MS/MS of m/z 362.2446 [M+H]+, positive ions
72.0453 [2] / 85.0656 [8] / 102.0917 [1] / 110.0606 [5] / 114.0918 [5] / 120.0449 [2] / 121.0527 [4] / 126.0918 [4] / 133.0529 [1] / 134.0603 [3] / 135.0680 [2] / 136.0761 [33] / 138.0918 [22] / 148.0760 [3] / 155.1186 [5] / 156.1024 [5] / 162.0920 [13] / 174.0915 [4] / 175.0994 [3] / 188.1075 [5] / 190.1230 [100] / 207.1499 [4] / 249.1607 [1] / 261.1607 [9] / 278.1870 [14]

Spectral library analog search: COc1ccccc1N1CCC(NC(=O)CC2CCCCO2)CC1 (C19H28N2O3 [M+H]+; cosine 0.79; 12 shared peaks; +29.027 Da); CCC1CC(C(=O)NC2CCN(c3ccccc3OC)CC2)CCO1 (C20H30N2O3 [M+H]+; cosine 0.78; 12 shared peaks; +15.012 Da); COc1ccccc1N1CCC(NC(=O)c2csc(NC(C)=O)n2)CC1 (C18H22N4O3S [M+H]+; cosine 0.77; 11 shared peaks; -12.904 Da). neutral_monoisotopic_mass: 361.2365. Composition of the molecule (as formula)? C20H31N3O3. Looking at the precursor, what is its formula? C20H32N3O3+. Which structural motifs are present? amide, methoxy, aniline nitrogen, benzene ring, piperidine. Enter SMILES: COc1ccccc1N1CCC(NC(=O)CCNC(=O)CC(C)C)CC1. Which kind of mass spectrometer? Bruker timsTOF Pro 2. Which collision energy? 40 eV. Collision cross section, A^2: 192.1.
